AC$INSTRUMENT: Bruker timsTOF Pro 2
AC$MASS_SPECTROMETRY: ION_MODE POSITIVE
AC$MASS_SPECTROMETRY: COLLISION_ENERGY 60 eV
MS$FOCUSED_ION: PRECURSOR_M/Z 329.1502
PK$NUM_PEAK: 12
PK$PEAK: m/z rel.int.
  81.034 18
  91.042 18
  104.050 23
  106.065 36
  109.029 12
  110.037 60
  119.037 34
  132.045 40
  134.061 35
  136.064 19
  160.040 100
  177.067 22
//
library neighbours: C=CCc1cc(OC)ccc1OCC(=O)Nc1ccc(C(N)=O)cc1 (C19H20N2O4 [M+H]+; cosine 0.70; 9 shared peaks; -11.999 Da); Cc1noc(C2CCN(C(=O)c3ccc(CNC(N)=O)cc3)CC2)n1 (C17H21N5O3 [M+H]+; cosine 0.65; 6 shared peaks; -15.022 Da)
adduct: [M+H]+
formula: C18H20N2O4
rdbe: 10
smiles: CCCOc1ccc(OCC(=O)Nc2ccc(C(N)=O)cc2)cc1
name: 4-[2-(4-propoxyphenoxy)acetamido]benzamide
